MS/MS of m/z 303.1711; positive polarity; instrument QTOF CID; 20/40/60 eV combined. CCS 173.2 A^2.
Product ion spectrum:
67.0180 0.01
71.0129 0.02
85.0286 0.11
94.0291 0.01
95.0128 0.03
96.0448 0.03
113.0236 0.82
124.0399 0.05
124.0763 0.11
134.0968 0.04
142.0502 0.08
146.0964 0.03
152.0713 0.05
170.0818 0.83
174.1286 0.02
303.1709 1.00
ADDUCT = [M+H]+
NEUTRAL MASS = 302.1630
PRECURSOR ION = C17H23N2O3+
FRAGMENTS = 170.0818 C8H12NO3+, 113.0236 C5H5O3+, 85.0286 C4H5O2+
FORMULA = C17H22N2O3
GROUPS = carboxylic acid; amide; tertiary amine; benzene ring
SMILES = O=C(O)C1CC1C(=O)NCCCN1CCc2ccccc2C1
